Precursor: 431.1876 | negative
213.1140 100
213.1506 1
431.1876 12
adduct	[M-H]-
neutral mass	432.1944
formula	C20H28N6O3S
smiles	CCS(=O)(=O)N1CCC(NC(=O)N2CCCC2c2nc(-c3ccccc3)n[nH]2)CC1
instrument	Orbitrap ID-X
collision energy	20% (normalized)
